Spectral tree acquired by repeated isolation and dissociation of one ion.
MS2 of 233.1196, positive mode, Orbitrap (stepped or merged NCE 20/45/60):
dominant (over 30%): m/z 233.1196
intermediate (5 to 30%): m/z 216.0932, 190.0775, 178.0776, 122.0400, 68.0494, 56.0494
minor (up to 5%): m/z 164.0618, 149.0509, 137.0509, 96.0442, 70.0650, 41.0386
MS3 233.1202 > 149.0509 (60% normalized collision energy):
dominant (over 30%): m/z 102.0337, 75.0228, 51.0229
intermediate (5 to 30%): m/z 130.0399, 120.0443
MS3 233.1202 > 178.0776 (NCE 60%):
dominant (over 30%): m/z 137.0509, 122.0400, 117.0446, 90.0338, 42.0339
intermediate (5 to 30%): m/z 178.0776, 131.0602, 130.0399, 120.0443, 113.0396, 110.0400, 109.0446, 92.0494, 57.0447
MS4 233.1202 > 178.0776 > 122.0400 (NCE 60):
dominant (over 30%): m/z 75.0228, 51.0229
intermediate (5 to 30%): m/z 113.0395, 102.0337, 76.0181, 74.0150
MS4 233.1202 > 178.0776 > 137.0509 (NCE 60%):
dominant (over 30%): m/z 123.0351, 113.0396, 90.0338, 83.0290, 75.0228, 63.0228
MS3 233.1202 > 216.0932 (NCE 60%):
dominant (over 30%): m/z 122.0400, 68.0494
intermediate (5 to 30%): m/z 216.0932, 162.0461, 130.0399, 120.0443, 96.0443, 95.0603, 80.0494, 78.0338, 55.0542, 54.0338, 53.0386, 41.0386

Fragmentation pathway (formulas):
C12H14FN4+ -(C3H5N)-> C9H9FN3+ -(C2H4N2)-> C7H5FN+
C12H14FN4+ -(C3H5N)-> C9H9FN3+ -(C2H3N)-> C7H6FN2+
C12H14FN4+ -(H3N)-> C12H11FN3+
1. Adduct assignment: [M+H]+
2. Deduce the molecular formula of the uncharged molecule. C12H13FN4
3. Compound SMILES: NC1CCc2nnc(-c3ccccc3F)n2C1
